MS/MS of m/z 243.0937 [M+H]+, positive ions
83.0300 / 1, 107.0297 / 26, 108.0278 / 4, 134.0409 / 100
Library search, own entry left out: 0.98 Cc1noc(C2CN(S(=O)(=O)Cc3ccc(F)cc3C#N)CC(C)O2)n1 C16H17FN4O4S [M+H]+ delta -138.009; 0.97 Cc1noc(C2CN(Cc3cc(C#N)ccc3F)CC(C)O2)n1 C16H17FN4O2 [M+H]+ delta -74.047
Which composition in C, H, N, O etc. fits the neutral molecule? C14H11FN2O
Major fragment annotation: 134.0409 C8H5FN+; 107.0297 C7H4F+
Title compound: 3-fluoro-4-[(4-methyl-2-oxo-1,2-dihydropyridin-1-yl)methyl]benzonitrile
Deduced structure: c1(=O)cc(C)ccn1Cc1ccc(C#N)cc1F
Instrument: Bruker timsTOF Pro 2
Collision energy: 40 eV
Collision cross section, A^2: 156.1
